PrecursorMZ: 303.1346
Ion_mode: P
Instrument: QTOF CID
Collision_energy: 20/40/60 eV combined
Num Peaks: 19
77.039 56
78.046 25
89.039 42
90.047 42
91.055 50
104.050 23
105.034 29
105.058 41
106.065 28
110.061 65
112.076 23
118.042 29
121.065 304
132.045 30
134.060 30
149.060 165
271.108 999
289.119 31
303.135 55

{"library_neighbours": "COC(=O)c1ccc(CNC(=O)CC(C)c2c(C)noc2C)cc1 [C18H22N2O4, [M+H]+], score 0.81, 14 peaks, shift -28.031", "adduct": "[M+H]+", "formula": "C16H18N2O4", "fragments": "271.108 C15H15N2O3+, 149.060 C9H9O2+, 121.065 C8H9O+, 110.061 C6H8NO+, 91.055 C7H7+, 90.047 C7H6+, 89.039 C7H5+, 77.039 C6H5+", "groups": "ester, amide, methoxy, benzene ring", "smiles": "COC(=O)c1ccc(CNC(=O)Cc2c(C)noc2C)cc1"}
